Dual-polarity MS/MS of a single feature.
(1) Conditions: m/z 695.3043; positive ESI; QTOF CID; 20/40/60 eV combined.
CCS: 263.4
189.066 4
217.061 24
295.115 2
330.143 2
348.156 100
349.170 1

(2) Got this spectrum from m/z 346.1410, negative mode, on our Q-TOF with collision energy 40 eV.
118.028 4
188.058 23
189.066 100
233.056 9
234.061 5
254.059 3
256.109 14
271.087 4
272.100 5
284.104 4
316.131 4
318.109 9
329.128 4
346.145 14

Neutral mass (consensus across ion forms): 347.1485 from 695.3043 as [2M+H]+, 347.1483 from 346.1410 as [M-H]-
Question: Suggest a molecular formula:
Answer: C17H21N3O5
Question: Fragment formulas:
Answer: from the [2M+H]+ precursor, 348.156 C17H22N3O5+; 217.061 C11H9N2O3+; 189.066 C10H9N2O2+
Question: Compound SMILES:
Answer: CCn1c(=O)[nH]c2cc(C(=O)N3CC(C)OC(CO)C3)ccc2c1=O
